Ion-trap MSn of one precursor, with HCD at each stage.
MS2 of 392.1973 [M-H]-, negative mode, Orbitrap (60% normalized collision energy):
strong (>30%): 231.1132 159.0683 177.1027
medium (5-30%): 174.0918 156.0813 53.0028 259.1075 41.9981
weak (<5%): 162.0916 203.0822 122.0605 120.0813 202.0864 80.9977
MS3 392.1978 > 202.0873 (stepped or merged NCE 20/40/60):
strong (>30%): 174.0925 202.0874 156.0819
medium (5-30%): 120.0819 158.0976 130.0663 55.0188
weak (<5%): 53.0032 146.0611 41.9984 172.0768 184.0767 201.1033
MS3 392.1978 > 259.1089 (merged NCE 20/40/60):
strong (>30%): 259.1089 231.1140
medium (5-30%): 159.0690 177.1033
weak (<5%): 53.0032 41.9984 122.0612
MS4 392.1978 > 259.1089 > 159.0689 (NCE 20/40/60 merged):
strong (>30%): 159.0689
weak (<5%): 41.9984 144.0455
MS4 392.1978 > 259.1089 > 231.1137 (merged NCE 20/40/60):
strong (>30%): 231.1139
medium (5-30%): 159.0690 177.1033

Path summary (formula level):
C23H26N3O3- -(C11H14N2O)-> C12H12NO2-
C23H26N3O3- -(C9H11N)-> C14H15N2O3- -(C4H6NO2)-> C10H9NO-
C23H26N3O3- -(C9H11N)-> C14H15N2O3- -(CO)-> C13H15N2O2-
Deduce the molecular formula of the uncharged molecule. C23H27N3O3
Which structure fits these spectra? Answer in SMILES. C1(C(=O)Nc2ccc(CC(=O)N(C)C)cc2)CC(=O)N(c2ccccc2CC)C1
